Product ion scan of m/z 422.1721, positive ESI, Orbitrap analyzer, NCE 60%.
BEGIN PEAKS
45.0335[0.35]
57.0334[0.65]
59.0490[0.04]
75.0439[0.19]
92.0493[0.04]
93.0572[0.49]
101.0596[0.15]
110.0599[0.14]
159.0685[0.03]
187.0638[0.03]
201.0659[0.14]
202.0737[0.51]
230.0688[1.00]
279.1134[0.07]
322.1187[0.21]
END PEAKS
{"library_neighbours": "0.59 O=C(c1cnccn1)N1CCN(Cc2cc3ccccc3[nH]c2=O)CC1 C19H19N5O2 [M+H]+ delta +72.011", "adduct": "[M+H]+", "candidate_formulas": "C13H32N3O8PS (+0.1 ppm), C23H23N3O5 (+2.5 ppm), C13H21F2N9O5 (+3.4 ppm), C18H29ClF5NS (+4.5 ppm); 75 CHNOPSFCl formulas within 5 ppm", "formula": "C23H23N3O5", "fragments": "230.0688 C12H10N2O3+, 202.0737 C11H10N2O2+, 57.0334 C3H5O+", "groups": "benzene ring, pyridine, pyrimidine", "smiles": "c1(=O)nc(OCC2COCCO2)cc2n1CCc1cc(OCc3ccccn3)ccc1-2", "name": "GPR84 antagonist 8"}
